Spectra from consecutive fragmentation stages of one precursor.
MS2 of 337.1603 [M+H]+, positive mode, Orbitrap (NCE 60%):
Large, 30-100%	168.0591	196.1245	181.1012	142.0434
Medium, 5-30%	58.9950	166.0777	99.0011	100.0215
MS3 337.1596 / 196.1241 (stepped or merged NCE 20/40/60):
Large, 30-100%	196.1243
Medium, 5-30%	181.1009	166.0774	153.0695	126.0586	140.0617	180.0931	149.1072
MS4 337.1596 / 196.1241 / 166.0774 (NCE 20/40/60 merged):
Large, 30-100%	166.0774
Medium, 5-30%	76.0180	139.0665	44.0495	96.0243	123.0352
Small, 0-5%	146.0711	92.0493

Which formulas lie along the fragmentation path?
C15H22FN6S+, minus C5H7N3S gives C10H15FN3+, minus C2H6 gives C8H9FN3+
Which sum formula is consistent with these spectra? C15H21FN6S. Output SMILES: n1cnc(N2CCN(c3nnc(C)s3)CC2)c(F)c1C(C)(C)C.
